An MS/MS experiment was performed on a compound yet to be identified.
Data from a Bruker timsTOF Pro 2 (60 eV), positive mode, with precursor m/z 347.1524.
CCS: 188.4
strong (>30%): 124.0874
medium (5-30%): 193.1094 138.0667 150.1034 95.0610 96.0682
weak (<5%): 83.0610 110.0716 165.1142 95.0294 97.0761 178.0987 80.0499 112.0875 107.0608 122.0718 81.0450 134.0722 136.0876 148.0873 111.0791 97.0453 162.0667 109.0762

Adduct [M+H]+ -> M = 347.1524 - 1.0073 = 346.1451 Da
Accurate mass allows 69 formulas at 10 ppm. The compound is C17H19FN4O3 (+2.9 ppm, 10 rings plus double bonds).
Key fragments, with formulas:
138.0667 C6H8N3O+, loss of C11H12FNO2
124.0874 C6H10N3+, loss of C11H10FNO3
110.0716 C5H8N3+, loss of C12H12FNO3
97.0761 C5H9N2+, loss of C12H11FN2O3
96.0682 C5H8N2+, loss of C12H12FN2O3
95.0294 C6H4F+, loss of C11H16N4O3
83.0610 C4H7N2+, loss of C13H13FN2O3
Fragment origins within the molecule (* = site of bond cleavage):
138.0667 *C(=O)N(*)c1cc(C)nn1C
124.0874 *CN(*)c1cc(C)nn1C
110.0716 *N(*)c1cc(C)nn1C
97.0761 *c1cc(C)nn1C
ID: Cc1cc(N2CCC(NC(=O)COc3ccc(F)cc3)C2=O)n(C)n1  FORMULA: C17H19FN4O3
